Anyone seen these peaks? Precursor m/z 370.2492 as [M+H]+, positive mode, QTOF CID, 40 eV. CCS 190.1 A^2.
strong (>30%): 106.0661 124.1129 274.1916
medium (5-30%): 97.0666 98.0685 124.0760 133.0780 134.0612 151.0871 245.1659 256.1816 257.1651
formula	C22H31N3O2
name	N-{1-[1-(3,5-dimethylpyridine-2-carbonyl)piperidin-4-yl]cyclopropyl}-2,2-dimethylcyclopropane-1-carboxamide
smiles	Cc1cnc(C(=O)N2CCC(C3(NC(=O)C4CC4(C)C)CC3)CC2)c(C)c1
